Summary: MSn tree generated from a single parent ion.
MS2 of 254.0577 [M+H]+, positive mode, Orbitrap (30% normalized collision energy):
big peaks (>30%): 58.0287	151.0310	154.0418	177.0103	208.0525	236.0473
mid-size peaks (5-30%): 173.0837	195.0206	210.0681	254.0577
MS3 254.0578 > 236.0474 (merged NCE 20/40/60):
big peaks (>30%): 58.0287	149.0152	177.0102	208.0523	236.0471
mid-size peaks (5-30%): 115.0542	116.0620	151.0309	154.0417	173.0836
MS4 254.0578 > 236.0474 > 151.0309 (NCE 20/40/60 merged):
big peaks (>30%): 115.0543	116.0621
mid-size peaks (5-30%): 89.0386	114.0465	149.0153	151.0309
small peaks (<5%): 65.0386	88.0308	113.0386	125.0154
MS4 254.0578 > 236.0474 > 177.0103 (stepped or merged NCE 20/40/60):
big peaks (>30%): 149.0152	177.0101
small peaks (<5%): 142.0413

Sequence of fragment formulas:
C12H13ClNO3+ -(H2O)-> C12H11ClNO2+ -(C3H3NO2)-> C9H8Cl+
C12H13ClNO3+ -(H2O)-> C12H11ClNO2+ -(C2H5NO)-> C10H6ClO+
FORMULA: C12H12ClNO3
SMILES: CN1C(=O)CC(C(=O)O)C1c1cccc(Cl)c1
